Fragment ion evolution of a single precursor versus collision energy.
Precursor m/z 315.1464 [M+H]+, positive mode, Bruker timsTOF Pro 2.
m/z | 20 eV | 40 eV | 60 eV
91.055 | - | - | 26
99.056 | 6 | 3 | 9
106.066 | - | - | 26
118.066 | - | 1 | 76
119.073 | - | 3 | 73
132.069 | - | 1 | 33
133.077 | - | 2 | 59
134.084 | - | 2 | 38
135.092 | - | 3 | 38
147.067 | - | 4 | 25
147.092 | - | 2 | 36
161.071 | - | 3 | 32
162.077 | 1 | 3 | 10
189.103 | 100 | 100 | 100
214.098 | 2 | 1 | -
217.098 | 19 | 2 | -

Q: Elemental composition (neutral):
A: C16H18N4O3
Q: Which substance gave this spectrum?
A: N-(5-methyl-1,2-oxazol-3-yl)-2-[(2-oxo-1,2,3,4-tetrahydroquinolin-7-yl)amino]propanamide
Q: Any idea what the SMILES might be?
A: Cc1cc(NC(=O)C(C)Nc2ccc3c(c2)NC(=O)CC3)no1
